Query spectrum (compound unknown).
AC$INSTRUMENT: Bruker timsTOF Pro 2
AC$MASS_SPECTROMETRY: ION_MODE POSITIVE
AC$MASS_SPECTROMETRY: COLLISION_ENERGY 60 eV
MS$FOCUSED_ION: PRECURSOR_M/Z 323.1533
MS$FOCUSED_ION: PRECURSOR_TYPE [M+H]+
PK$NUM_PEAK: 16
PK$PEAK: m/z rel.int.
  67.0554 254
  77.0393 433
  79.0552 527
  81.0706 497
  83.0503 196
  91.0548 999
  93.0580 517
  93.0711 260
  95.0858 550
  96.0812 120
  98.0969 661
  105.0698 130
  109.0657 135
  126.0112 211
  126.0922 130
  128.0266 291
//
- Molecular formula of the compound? C17H23ClN2O2
- Candidate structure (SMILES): O=C(CCN1CCCCC1C1(O)CC1)Nc1ccccc1Cl
